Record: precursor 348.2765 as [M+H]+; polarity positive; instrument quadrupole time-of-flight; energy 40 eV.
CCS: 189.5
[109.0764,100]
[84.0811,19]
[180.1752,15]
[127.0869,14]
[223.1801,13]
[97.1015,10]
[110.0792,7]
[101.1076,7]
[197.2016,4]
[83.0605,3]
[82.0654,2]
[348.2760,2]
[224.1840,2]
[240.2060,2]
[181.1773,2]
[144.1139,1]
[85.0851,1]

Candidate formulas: C16H34FN5O2 (-1.2 ppm), C19H33N5O (+2.1 ppm), C18H37NO5 (+5.9 ppm); 8 CHNOPSFCl formulas within 10 ppm. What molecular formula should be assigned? C19H33N5O. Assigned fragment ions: 223.1801 C13H23N2O+; 180.1752 C12H22N+; 127.0869 C6H11N2O+; 109.0764 C6H9N2+; 84.0811 C5H10N+. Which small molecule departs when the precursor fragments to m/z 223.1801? C6H11N3. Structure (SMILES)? CC1CCC(N2CCC(NC(=O)NC(C)c3cnn(C)c3)CC2)CC1.
